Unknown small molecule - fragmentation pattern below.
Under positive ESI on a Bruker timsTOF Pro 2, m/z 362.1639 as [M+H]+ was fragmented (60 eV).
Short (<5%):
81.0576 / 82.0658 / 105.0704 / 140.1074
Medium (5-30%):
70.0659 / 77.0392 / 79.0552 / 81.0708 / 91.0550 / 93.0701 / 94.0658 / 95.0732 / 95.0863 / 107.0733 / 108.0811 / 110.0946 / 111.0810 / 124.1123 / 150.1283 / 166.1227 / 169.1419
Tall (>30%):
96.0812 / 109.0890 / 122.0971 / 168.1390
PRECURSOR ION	C19H25ClN3O2+
FRAGMENTS	168.1390 C10H18NO+; 122.0971 C8H12N+; 109.0890 C7H11N+
DIAGNOSTIC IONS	77.0392 = phenyl
FORMULA	C19H24ClN3O2
NAME	N-(3-chloro-4-cyanophenyl)-3-[4-(oxolan-2-yl)piperidin-1-yl]propanamide
SMILES	N#Cc1ccc(NC(=O)CCN2CCC(C3CCCO3)CC2)cc1Cl
